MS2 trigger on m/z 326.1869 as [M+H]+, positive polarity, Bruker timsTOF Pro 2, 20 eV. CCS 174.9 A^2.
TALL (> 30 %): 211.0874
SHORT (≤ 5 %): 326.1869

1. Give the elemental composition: C19H23N3O2
2. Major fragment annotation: 211.0874 C13H11N2O+
3. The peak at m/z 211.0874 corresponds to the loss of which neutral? C6H13NO
4. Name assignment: (1s,3s)-N-{[3-(1-benzofuran-2-yl)-1-methyl-1H-pyrazol-4-yl]methyl}-3-methoxy-N-methylcyclobutan-1-amine
5. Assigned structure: COC1CC(N(C)Cc2cn(C)nc2-c2cc3ccccc3o2)C1
